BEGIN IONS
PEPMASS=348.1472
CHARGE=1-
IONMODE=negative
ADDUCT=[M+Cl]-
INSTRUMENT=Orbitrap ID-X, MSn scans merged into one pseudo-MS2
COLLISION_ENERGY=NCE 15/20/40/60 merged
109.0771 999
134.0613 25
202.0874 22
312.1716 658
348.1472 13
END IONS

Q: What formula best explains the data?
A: C18H23N3O2
Q: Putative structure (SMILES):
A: CC(=O)c1ccc(NC(=O)C(C)Cn2nc(C)c(C)c2C)cc1
Q: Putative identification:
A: N-(4-acetylphenyl)-2-methyl-3-(3,4,5-trimethyl-1H-pyrazol-1-yl)propanamide
